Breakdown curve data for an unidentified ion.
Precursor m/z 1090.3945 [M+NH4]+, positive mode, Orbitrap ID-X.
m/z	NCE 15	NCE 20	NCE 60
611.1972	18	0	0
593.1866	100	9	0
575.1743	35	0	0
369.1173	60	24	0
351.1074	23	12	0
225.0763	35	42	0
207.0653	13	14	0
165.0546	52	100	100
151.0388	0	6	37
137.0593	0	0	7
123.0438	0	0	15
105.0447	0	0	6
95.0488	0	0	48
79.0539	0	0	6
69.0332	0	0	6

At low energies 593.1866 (C28H33O14+) dominates the spectrum; 165.0546 (C9H9O3+) does so at high energies.
Q: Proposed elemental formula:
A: C48H64O27
Q: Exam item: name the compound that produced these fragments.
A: Oleonuezhenide
Q: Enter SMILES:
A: CC=C1C(OC2OC(CO)C(O)C(O)C2O)OC=C(C(=O)OC)C1CC(=O)OCC1OC(OCCc2ccc(O)cc2)C(OC(=O)CC2C(C(=O)OC)=COC(OC3OC(CO)C(O)C(O)C3O)C2=CC)C(O)C1O
